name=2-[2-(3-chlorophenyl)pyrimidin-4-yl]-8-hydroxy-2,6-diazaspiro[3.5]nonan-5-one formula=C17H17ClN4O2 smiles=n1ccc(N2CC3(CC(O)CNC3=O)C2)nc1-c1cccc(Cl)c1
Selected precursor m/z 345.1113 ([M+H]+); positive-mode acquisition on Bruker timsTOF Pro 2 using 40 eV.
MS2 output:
189.0223 13
206.0488 7
218.0485 100
220.0637 2
304.0854 4
345.1116 26
Collision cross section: 184.8
